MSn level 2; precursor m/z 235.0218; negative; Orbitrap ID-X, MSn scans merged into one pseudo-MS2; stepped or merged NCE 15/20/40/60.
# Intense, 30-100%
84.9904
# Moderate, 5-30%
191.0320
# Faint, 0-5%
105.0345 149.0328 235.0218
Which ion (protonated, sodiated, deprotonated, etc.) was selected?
[M-H]-
Neutral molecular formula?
C9H7F3O4
What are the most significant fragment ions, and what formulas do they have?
191.0320 C8H6F3O2-, 84.9904 CF3O-
Q: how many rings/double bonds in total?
5
Annotated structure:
c1ccc(OC(F)(F)F)cc1C(O)C(=O)O
